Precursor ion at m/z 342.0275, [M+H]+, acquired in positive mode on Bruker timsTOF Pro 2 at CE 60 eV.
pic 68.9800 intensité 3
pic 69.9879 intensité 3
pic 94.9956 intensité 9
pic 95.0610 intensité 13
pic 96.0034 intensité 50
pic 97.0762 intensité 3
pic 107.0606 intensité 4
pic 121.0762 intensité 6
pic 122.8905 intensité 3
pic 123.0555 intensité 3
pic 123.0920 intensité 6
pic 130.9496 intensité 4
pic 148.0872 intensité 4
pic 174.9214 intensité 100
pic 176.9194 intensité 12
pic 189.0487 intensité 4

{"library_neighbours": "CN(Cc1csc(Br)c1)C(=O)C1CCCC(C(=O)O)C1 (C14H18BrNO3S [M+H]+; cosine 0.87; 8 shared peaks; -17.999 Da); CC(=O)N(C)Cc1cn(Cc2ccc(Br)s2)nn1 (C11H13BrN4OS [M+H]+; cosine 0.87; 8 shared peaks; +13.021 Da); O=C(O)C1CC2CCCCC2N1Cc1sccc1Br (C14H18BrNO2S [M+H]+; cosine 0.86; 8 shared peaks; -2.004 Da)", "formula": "C13H16BrN3OS", "name": "(2S,3S)-N-[(5-bromothiophen-3-yl)methyl]-2-(1-methyl-1H-imidazol-2-yl)oxolan-3-amine", "smiles": "Cn1ccnc1C1OCCC1NCc1csc(Br)c1"}
